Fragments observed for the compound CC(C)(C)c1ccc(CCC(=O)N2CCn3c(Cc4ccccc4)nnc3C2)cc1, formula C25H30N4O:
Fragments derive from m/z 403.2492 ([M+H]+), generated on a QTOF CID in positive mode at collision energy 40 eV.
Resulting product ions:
strong, above 30% of base peak	215.130 403.250
medium, 5-30%	172.087 147.118 347.188
weak, below 5%	133.066 160.088 213.114
CCS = 196.0
